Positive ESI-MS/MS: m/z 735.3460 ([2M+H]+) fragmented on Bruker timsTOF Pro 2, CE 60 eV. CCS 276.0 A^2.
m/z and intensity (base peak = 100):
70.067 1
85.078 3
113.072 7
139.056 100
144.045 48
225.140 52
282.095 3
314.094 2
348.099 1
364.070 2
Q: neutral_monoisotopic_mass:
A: 367.1696
Q: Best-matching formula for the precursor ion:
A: C42H45F2N6O4+
Q: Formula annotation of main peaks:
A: 225.140 C12H18FN2O+; 144.045 C9H6NO+; 113.072 C5H9N2O+
Q: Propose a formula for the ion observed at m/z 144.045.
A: C9H6NO+
Q: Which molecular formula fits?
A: C21H22FN3O2
Q: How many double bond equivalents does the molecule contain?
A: 12
Q: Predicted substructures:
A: amide; methoxy; tertiary amine; benzene ring; indole; piperazine; aryl fluoride
Q: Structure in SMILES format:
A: N1(Cc2ccc(OC)c(F)c2)CCN(C(=O)c2c[nH]c3ccccc23)CC1
